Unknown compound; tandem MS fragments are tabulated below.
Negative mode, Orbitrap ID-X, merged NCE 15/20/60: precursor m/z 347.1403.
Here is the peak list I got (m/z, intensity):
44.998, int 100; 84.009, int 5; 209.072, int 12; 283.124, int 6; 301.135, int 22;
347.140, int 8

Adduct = [M+HCOO]-
Fragments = 301.135 C17H18FN2O2-, 283.124 C17H16FN2O-, 84.009 C3H2NO2-
Neutral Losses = CH2O2 (formic acid from the adduct) to 301.135
Formula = C17H19FN2O2
Rdbe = 9
Groups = alcohol, urea, benzene ring, aryl fluoride
Smiles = O=C(NCc1ccc(F)cc1)NCC(O)Cc1ccccc1
